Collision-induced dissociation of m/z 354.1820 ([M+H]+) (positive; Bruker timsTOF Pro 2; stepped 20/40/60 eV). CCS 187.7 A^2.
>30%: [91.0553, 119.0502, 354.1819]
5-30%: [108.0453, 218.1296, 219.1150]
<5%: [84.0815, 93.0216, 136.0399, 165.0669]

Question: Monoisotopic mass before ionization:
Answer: 353.1739
Question: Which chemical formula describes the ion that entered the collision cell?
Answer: C20H24N3O3+
Question: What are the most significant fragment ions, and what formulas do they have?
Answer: 218.1296 C12H16N3O+; 136.0399 C7H6NO2+; 119.0502 C8H7O+; 108.0453 C6H6NO+; 91.0553 C7H7+; 84.0815 C5H10N+
Question: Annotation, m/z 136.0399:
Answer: C7H6NO2+
Question: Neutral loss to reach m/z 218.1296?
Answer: C8H8O2
Question: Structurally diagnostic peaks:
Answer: 84.0815 = tetrahydropyridinium (piperidine type)
Question: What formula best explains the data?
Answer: C20H23N3O3
Question: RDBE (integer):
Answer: 11
Question: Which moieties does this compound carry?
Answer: amide; methoxy; benzene ring; pyridine; piperidine
Question: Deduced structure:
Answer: COc1ccnc(C(=O)N2CCC(NC(=O)c3ccc(C)cc3)CC2)c1
Question: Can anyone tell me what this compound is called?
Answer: N-[1-(4-methoxypyridine-2-carbonyl)piperidin-4-yl]-4-methylbenzamide
